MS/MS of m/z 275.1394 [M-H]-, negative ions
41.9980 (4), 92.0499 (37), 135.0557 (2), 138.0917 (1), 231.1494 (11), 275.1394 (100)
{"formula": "C15H20N2O3", "neutral_losses": "CO2 (carbon dioxide) to 231.1494", "diagnostic_ions": "41.9980 = cyanate", "groups": "carboxylic acid, amide, pyridine, piperidine", "smiles": "Cc1cc(C(=O)N2CCC(CCC(=O)O)CC2)ccn1", "name": "3-[1-(2-methylpyridine-4-carbonyl)piperidin-4-yl]propanoic acid", "instrument": "Orbitrap ID-X", "collision_energy": "NCE 20/45/60 merged"}
